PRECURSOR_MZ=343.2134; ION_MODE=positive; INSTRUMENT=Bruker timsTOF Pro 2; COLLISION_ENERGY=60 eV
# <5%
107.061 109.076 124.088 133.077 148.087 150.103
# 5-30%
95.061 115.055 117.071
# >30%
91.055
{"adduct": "[M+H]+", "formula": "C19H26N4O2", "smiles": "COCC(Cc1ccccc1)NC1CCC(=O)NC1c1ccnn1C"}
